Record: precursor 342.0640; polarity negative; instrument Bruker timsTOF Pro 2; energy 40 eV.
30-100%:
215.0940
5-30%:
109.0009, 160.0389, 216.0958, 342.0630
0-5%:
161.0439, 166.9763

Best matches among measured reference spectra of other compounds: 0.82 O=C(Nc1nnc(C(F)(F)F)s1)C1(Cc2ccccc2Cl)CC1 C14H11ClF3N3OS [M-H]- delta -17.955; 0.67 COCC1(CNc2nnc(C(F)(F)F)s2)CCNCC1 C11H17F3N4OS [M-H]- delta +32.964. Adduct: [M-H]-. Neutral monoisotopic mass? 343.0715. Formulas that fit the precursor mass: C13H12F3N5OS (-0.6 ppm), C10H11ClFN9O2 (+1.3 ppm), C9H16Cl2FN7O2 (-4.0 ppm), C15H19ClNO4P (-8.0 ppm), C11H16ClF2N3O5 (-9.8 ppm); 89 CHNOPSFCl formulas within 10 ppm. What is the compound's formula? C13H12F3N5OS. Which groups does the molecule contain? amide; pyridine; trifluoromethyl. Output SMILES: C1(CNc2ccc(C(=O)Nc3nnc(C(F)(F)F)s3)cn2)CC1.
